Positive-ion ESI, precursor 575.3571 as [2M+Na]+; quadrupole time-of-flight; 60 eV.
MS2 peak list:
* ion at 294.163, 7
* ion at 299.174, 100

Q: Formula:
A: C16H24N2O2
